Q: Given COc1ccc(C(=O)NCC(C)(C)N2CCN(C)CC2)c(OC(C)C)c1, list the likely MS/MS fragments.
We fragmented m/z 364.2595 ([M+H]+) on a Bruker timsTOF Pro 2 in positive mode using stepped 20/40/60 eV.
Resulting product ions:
[95.0496, 4.3], [101.1076, 5.0], [151.0395, 100.0], [193.0863, 4.4], [222.1127, 8.5], [264.1597, 23.2], [364.2600, 37.2]
CCS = 193.3
